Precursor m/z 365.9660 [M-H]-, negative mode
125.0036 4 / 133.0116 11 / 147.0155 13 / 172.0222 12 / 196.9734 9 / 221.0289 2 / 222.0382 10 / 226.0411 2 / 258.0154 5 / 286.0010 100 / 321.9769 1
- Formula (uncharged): C15H10ClNO4S2
- What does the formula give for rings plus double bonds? 11
- Propose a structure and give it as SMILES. c1cccc2c(S(=O)(=O)Nc3ccc(C(=O)O)c(Cl)c3)csc12
- Title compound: 4-(1-benzothiophene-3-sulfonamido)-2-chlorobenzoic acid
- Instrument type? Bruker timsTOF Pro 2
- Energy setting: 40 eV
- CCS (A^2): 176.6
